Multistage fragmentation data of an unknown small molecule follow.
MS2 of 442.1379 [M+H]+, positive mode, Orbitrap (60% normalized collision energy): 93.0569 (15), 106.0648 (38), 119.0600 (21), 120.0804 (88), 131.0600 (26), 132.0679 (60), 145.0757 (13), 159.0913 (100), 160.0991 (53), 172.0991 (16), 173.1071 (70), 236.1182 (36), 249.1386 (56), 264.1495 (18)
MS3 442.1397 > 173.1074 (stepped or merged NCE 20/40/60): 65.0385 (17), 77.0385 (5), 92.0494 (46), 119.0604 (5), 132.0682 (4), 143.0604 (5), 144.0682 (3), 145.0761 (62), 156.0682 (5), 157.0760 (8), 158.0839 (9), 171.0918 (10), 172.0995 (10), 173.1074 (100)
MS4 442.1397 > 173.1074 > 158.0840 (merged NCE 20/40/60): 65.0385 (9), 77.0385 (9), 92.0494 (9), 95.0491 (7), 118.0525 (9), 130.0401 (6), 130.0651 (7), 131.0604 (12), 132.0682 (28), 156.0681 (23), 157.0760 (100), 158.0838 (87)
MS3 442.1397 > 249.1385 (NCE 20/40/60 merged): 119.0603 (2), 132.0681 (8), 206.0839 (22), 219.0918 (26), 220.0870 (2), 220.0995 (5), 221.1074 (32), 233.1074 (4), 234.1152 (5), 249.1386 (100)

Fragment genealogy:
C23H22F2N3O2S+ -(C12H9F2NO2S)-> C11H13N2+ -(CH3)-> C10H10N2+
C23H22F2N3O2S+ -(C6H5F2NO2S)-> C17H17N2+
Formula	C23H21F2N3O2S
Smiles	CCn1c(CCc2ccccc2NS(=O)(=O)c2cc(F)ccc2F)nc2ccccc21
Name	N-{2-[2-(1-ETHYL-1H-1,3-BENZODIAZOL-2-YL)ETHYL]PHENYL}-2,5-DIFLUOROBENZENE-1-SULFONAMIDE
